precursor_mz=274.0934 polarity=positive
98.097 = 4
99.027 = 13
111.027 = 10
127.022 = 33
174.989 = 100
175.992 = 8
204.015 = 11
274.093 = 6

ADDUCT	[M+H-H2O]+
FORMULA	C12H21NO3S2
RDBE	3
SMILES	O=S(=O)(NCC(O)C(C)CC)c1cc(C)c(C)s1
INSTRUMENT	Bruker timsTOF Pro 2
COLLISION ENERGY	stepped 20/40/60 eV
CCS	159.0
